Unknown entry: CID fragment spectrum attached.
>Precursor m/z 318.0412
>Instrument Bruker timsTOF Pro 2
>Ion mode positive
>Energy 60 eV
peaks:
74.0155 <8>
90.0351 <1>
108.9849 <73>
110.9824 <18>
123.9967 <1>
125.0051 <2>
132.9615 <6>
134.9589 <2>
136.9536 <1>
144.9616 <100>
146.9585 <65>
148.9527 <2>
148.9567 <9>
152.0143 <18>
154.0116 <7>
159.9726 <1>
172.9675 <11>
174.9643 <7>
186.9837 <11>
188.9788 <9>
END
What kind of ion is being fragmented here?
[M+H]+
Neutral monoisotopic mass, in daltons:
317.0334
Fragment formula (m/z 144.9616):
C6H3Cl2+
Precursor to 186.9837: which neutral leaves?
C5H9NO3
Neutral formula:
C12H13Cl2N3O3
Which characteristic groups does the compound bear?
alcohol; methoxy; aniline nitrogen; benzene ring; aryl chloride
Predicted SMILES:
COCC(O)CNc1nc(-c2cc(Cl)cc(Cl)c2)no1
